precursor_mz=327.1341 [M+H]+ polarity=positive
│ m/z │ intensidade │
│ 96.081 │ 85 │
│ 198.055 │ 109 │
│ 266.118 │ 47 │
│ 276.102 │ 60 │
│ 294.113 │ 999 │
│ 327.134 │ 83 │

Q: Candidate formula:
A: C18H18N2O4
Q: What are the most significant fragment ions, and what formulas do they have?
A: 294.113 C18H16NO3+, 276.102 C18H14NO2+, 266.118 C17H16NO2+, 198.055 C12H8NO2+, 96.081 C6H10N+
Q: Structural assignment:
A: O=C(CCCCCN1C(=O)c2cccc3cccc(c23)C1=O)NO
Q: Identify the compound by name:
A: scriptaid
Q: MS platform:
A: Orbitrap ID-X
Q: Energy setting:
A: NCE 15
